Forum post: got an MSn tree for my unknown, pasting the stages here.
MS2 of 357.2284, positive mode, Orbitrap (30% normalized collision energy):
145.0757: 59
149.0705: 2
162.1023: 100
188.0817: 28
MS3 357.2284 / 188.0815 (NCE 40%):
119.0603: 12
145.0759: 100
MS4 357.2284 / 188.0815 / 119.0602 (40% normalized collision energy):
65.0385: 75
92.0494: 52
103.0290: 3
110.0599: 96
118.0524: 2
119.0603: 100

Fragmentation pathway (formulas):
C20H29N4O2+, minus C10H19NO gives C10H10N3O+, minus C3H3NO gives C7H7N2+
{"adduct": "[M+H]+", "formula": "C20H28N4O2", "smiles": "Cc1ccc2nc(CNC(=O)NC3CCC4(CCOCC4)CC3)cn2c1"}
